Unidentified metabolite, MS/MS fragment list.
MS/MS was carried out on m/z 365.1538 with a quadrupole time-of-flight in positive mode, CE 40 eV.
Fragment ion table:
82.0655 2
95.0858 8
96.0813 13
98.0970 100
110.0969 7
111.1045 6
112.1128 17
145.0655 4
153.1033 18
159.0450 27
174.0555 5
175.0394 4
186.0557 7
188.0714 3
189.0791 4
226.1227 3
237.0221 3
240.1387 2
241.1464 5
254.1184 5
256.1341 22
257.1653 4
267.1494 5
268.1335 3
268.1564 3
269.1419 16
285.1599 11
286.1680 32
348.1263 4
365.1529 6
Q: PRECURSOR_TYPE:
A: [M+H]+
Q: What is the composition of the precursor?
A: C18H25N2O4S+
Q: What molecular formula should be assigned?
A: C18H24N2O4S
Q: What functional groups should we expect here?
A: amide, primary amine, benzene ring, piperidine, furan
Q: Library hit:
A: 1-{1-[3-(methanesulfonylmethyl)-1-benzofuran-2-carbonyl]-3-methylpiperidin-2-yl}methanamine
Q: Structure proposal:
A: CC1CCCN(C(=O)c2oc3ccccc3c2CS(C)(=O)=O)C1CN
